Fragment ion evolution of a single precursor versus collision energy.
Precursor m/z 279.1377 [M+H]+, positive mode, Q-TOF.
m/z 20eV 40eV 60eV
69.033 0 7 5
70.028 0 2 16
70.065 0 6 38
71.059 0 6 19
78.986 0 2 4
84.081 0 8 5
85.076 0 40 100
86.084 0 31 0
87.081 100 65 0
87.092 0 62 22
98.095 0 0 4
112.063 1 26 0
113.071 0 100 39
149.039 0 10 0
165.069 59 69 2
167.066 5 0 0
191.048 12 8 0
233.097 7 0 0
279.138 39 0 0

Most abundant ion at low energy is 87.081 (C5H11O+); at high energy it is 85.076 (C4H9N2+).
Question: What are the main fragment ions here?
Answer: 191.048 C6H11N2O3S+; 165.069 C5H13N2O2S+; 113.071 C5H9N2O+; 112.063 C5H8N2O+; 87.092 C4H11N2+; 87.081 C5H11O+; 86.084 C4H10N2+; 85.076 C4H9N2+
Question: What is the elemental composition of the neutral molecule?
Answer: C11H22N2O4S
Question: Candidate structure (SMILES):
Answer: CCOC(CC)C(=O)N1CCN(S(C)(=O)=O)CC1
